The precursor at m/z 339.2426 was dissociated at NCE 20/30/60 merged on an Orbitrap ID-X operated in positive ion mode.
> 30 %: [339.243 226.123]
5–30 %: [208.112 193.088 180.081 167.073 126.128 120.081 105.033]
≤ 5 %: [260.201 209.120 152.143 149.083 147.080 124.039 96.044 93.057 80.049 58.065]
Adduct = [M+H]+
Formula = C22H30N2O
Groups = alcohol, tertiary amine, benzene ring, pyridine, piperidine
Name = Pirmenol
Smiles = N1(CCCC(O)(c2ccccc2)c2ccccn2)C(C)CCCC1C
